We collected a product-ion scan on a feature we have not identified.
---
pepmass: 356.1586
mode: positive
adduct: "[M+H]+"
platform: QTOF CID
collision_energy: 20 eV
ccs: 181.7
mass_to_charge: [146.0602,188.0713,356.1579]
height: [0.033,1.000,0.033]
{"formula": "C17H20F3N3O2", "smiles": "CC(=O)N1CCc2cc(C(=O)N3CC(N)CCC3C(F)(F)F)ccc21"}
